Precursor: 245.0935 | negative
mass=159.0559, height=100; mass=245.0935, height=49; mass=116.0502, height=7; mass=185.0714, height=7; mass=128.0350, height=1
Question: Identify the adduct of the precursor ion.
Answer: [M-H]-
Question: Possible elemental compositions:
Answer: C13H14N2O3 (+1.4 ppm), C11H16F2N2S (+2.2 ppm), C10H18ClF3O (+3.9 ppm), C8H14F4N2O2 (+6.6 ppm); 16 CHNOPSFCl formulas within 10 ppm
Question: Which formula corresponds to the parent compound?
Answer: C13H14N2O3
Question: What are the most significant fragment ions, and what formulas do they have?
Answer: 185.0714 C11H9N2O-, 159.0559 C9H7N2O-, 116.0502 C8H6N-
Question: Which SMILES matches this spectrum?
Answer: c1cc(CC#N)ccc1C(=O)NC(C)CC(=O)O
Question: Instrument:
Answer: Bruker timsTOF Pro 2
Question: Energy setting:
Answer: 20 eV
Question: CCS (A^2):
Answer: 163.2
